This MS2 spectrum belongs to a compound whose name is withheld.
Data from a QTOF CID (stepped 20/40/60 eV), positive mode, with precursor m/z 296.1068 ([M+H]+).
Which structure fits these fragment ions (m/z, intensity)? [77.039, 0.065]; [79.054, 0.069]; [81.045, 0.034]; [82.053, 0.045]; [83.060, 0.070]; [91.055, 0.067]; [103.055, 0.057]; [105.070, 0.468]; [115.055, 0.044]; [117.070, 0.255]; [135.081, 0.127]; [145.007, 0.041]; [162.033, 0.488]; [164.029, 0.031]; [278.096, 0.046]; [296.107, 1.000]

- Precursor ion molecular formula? C13H18N3O3S+
- Fragment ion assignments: 162.033 C4H8N3O2S+; 135.081 C9H11O+; 117.070 C9H9+; 105.070 C8H9+; 91.055 C7H7+; 83.060 C4H7N2+; 79.054 C6H7+; 77.039 C6H5+
- Diagnostic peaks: 91.055 = benzyl/tropylium, 77.039 = phenyl
- What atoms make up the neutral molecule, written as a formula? C13H17N3O3S
- From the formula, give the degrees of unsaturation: 7
- Which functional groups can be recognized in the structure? alcohol, sulfonamide, benzene ring, imidazole
- SMILES: Cn1cnc(S(=O)(=O)NCc2ccc(CCO)cc2)c1
